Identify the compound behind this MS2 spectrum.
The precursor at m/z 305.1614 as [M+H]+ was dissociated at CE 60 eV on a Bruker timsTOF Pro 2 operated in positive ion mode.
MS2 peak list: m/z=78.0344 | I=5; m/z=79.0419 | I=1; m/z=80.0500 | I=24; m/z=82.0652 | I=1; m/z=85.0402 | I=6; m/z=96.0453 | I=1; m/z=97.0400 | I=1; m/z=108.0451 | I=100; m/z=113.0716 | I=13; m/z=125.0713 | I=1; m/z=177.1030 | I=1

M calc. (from [M+H]+): 305.1614 - 1.0073 = 304.1541 Da
21 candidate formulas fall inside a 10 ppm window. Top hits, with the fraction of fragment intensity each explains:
C12H21FN4O4 -1.8 ppm, 100%
C15H20N4O3 +1.9 ppm, 100%
C9H21N8O2P +5.3 ppm, 100%
Tied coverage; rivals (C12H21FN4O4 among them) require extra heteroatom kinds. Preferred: C15H20N4O3, +1.9 ppm, RDBE 8.
My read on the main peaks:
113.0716 C5H9N2O+, loss of C10H12N2O2
108.0451 C6H6NO+, loss of C9H15N3O2
85.0402 C3H5N2O+, loss of C12H16N2O2
80.0500 C5H6N+, loss of C10H15N3O3
78.0344 C5H4N+, loss of C10H17N3O3
Compound: CCn1cc(OC2COCC2NC(=O)c2[nH]ccc2C)cn1; Formula: C15H20N4O3
